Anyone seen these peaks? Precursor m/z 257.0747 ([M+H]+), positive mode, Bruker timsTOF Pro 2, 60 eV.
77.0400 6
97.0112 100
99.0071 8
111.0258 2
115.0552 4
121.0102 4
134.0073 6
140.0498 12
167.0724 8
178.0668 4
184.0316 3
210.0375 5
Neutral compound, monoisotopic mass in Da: 256.0670. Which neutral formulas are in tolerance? C14H12N2OS (+1.5 ppm), C9H7F3N6 (-3.9 ppm), C11H10F2N2O3 (+5.8 ppm), C6H8F4N6O (-8.4 ppm); 26 CHNOPSFCl formulas within 10 ppm. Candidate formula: C14H12N2OS. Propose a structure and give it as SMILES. N#Cc1ccccc1NC(=O)CCc1ccsc1.
